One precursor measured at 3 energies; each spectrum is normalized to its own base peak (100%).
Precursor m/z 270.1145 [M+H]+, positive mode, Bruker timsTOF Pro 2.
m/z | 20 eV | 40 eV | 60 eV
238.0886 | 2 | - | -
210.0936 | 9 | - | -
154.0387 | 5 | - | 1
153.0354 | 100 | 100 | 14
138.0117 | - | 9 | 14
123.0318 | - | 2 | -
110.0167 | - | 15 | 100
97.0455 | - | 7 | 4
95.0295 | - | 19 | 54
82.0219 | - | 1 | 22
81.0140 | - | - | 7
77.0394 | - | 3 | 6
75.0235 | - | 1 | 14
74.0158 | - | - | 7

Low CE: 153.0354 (C8H6FO2+) most intense. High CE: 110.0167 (C6H3FO+) most intense.
FRAGMENTS	153.0354 C8H6FO2+, 138.0117 C7H3FO2+, 110.0167 C6H3FO+, 95.0295 C6H4F+, 82.0219 C5H3F+
FORMULA	C13H16FNO4
SMILES	COC(=O)C(C)(C)NC(=O)c1cc(F)ccc1OC
